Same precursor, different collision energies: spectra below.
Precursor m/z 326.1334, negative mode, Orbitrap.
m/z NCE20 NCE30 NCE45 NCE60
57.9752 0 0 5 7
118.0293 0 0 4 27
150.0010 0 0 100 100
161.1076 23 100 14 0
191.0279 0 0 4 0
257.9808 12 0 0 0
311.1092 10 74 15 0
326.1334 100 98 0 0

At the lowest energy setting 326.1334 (C18H20N3OS-) is the base peak; at the highest, 150.0010 (C7H4NOS-) is.
Question: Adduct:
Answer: [M-H]-
Question: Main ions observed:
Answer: 311.1092 C17H17N3OS-, 161.1076 C10H13N2-, 150.0010 C7H4NOS-
Question: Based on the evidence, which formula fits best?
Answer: C18H21N3OS
Question: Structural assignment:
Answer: COc1ccc(NC(=S)N2CCN(c3ccccc3)CC2)cc1
